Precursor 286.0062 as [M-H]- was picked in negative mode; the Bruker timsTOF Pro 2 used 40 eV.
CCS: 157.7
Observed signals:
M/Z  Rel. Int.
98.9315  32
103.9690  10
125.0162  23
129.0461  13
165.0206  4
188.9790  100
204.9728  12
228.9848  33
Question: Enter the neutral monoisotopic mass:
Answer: 287.0131
Question: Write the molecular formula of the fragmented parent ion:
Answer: C10H9ClN3O3S-
Question: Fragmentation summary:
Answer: 188.9790 C7H6ClO2S-, 125.0162 C7H6Cl-
Question: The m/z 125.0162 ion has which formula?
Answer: C7H6Cl-
Question: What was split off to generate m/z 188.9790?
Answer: C3H3N3O
Question: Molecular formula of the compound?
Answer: C10H10ClN3O3S
Question: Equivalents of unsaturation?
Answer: 7
Question: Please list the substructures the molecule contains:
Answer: aniline nitrogen; sulfonamide; benzene ring; aryl chloride
Question: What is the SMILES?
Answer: Cc1ccc(Cl)c(S(=O)(=O)Nc2nonc2C)c1
